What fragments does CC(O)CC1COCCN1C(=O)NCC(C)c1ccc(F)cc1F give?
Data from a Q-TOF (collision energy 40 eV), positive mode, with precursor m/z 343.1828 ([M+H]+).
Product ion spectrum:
210.0591 (11)
146.1182 (32)
141.0012 (17)
130.0501 (5)
128.1076 (18)
127.0358 (9)
104.0708 (13)
98.0965 (5)
86.0600 (100)
77.0384 (21)
72.0445 (2)
